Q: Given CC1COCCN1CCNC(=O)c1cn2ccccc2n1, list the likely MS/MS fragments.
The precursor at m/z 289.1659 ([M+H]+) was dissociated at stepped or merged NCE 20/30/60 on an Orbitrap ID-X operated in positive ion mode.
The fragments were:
Large (30-100%) | 144.0552 163.0498 188.0818 289.1658
Medium (5-30%) | 72.0805 132.0441
Small (0-5%) | 148.0866 218.0927
